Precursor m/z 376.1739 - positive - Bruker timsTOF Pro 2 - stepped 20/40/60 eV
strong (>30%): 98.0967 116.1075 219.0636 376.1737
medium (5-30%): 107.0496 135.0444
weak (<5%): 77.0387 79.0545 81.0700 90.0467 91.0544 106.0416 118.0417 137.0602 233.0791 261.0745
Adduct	[M+H]+
Candidate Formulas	C18H24F3NO4 (+2.3 ppm), C12H29N3O8S (-2.4 ppm), C21H23F2NO3 (+5.4 ppm), C17H26FNO7 (-7.2 ppm); 73 CHNOPSFCl formulas within 10 ppm
Formula	C18H24F3NO4
Smiles	O1C(C)CN(C(=O)CCc2ccc(OCC(F)(F)F)c(OC)c2)CC1C
Name	1-(2,6-dimethylmorpholin-4-yl)-3-[3-methoxy-4-(2,2,2-trifluoroethoxy)phenyl]propan-1-one
